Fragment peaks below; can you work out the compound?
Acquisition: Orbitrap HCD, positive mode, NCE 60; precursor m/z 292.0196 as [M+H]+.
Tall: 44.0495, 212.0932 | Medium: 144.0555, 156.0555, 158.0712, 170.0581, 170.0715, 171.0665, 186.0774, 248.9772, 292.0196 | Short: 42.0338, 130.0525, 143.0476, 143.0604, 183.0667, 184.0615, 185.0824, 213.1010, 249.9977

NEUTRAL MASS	291.0120
PRECURSOR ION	C11H11BrN5+
NEUTRAL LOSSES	BrH (hydrogen bromide) to 212.0932
FORMULA	C11H10BrN5
RDBE	9
GROUPS	aniline nitrogen, guanidine, benzene ring, aryl bromide
SMILES	Brc1c(NC2=NCCN2)ccc2nccnc12
NAME	brimonidine
